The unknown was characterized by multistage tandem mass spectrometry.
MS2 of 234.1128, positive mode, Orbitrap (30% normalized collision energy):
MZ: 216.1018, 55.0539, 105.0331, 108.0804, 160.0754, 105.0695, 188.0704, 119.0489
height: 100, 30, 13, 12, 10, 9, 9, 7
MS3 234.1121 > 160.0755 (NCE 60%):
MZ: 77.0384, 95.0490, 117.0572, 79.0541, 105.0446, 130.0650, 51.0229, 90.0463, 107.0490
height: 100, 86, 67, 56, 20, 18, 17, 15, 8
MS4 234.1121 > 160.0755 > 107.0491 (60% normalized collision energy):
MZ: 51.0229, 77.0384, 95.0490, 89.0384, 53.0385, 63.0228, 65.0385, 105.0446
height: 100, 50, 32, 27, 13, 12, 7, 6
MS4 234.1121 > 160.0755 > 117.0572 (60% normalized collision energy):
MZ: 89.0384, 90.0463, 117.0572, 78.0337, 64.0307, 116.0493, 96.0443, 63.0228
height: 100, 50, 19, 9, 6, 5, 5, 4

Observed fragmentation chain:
C13H16NO3+ -(C3H6O2)-> C10H10NO+ -(C3H3N)-> C7H7O+
C13H16NO3+ -(C3H6O2)-> C10H10NO+ -(C2H3O)-> C8H7N+
ADDUCT	[M+H]+
FORMULA	C13H15NO3
NAME	3-[(cyclobutylcarbonyl)amino]-4-methylbenzoic acid
SMILES	c1c(C(=O)O)ccc(C)c1NC(=O)C1CCC1
